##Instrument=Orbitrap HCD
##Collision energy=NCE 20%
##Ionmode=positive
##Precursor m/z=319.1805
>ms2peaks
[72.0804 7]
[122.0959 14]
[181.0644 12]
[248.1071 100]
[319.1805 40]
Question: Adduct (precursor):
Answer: [M+H]+
Question: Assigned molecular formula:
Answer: C21H22N2O
Question: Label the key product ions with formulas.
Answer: 248.1071 C17H14NO+, 181.0644 C13H9O+, 122.0959 C8H12N+, 72.0804 C4H10N+
Question: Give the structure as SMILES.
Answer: O=C(NCC#CCN1CCCC1)c1ccc(-c2ccccc2)cc1
